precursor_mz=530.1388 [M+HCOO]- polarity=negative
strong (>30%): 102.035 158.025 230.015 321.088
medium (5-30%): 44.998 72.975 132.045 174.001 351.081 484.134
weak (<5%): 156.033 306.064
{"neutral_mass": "485.1409", "candidate_formulas": "C27H23N3O4S (-0.7 ppm), C25H17F2N7O2 (-1.2 ppm), C20H28F4NO4PS (-1.4 ppm), C26H21FN5O2P (-2.3 ppm); 178 CHNOPSFCl formulas within 5 ppm", "formula": "C27H23N3O4S", "fragments": "484.134 C27H22N3O4S-, 351.081 C19H15N2O3S-, 230.015 C11H6N2O2S-, 132.045 C8H6NO-, 72.975 C2HOS-", "rdbe": "18", "smiles": "COc1cccc(Cn2c(SCC(=O)NCc3ccccc3)nc3c(oc4ccccc43)c2=O)c1", "instrument": "Orbitrap ID-X, MSn scans merged into one pseudo-MS2", "collision_energy": "NCE 15/20/40/60 merged"}
